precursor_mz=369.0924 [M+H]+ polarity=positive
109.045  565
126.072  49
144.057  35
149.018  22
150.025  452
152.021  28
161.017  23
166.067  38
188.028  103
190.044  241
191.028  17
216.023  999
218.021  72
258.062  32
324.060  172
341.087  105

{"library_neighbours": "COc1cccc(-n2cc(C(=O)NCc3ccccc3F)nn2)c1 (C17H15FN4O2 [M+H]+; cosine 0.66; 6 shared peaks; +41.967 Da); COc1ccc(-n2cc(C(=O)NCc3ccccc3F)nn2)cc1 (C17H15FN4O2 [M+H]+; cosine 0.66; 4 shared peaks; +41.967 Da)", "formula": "C17H13FN6OS", "precursor_ion": "C17H14FN6OS+", "fragments": "166.067 C9H9FNO+; 126.072 C7H9FN+; 109.045 C7H6F+", "diagnostic_ions": "109.045 = fluorobenzyl", "groups": "amide; thioether; benzene ring; pyrimidine; aryl fluoride", "smiles": "O=C(CSc1nc2ccccc2c2nnnn12)NCc1ccccc1F", "name": "N-[(2-fluorophenyl)methyl]-2-{[1,2,3,4]tetrazolo[1,5-c]quinazolin-5-ylsulfanyl}acetamide", "instrument": "Bruker timsTOF Pro 2", "collision_energy": "20 eV", "ccs": "185.2"}
